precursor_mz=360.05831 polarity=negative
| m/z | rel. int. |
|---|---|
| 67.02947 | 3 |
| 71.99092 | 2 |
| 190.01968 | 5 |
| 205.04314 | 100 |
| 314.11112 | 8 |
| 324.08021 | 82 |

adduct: [M+Cl]-
neutral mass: 325.0885
candidate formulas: C25H11N (-0.7 ppm), C17H15N3O2S (+1.3 ppm), C14H19ClF3NS (+3.2 ppm); 32 CHNOPSFCl formulas within 5 ppm
formula: C17H15N3O2S
neutral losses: ClH (hydrogen chloride) to 324.08021
groups: methoxy, urea, benzene ring, thiazole
smiles: COc1ccc(-c2csc(NC(=O)Nc3ccccc3)n2)cc1
instrument: Orbitrap ID-X
collision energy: stepped or merged NCE 15/20/60
